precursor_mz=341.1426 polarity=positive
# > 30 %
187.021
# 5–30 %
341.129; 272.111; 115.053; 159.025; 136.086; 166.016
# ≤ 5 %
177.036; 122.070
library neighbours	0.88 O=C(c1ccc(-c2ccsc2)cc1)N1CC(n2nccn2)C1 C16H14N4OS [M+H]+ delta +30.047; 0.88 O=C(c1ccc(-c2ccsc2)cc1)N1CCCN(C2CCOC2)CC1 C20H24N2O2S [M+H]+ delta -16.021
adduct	[M+H]+
formula	C18H20N4OS
fragments	187.021 C11H7OS+, 159.025 C10H7S+, 136.086 C7H10N3+, 122.070 C6H8N3+
smiles	n1ccnn1CC(NC(=O)c1ccc(-c2ccsc2)cc1)C(C)C
instrument	Orbitrap ID-X
collision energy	merged NCE 20/30/60
